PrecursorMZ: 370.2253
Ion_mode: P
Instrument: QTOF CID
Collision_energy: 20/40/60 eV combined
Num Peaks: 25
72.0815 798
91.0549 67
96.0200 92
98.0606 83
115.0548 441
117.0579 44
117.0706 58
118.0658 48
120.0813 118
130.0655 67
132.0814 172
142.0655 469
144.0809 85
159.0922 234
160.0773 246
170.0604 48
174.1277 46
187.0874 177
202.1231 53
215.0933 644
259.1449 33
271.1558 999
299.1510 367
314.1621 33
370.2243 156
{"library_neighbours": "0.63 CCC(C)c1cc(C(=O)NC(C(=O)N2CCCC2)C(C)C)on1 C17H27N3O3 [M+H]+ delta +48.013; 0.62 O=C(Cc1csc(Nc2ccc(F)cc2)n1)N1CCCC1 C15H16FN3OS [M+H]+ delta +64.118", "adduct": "[M+H]+", "candidate_formulas": "C16H35NO6S (-1.3 ppm), C14H33Cl2N7 (+1.6 ppm), C16H33ClFN3O3 (-3.9 ppm), C20H27N5O2 (+4.2 ppm), C15H27F4N5O (+7.7 ppm); 34 CHNOPSFCl formulas within 10 ppm", "formula": "C20H27N5O2", "fragments": "271.1558 C15H19N4O+, 215.0933 C11H11N4O+, 142.0655 C10H8N+, 115.0548 C9H7+, 72.0815 C4H10N+", "smiles": "c1c(C(=O)NC(Cc2ccccc2)C(=O)N2CCCC2)nnn1C(C)(C)C"}
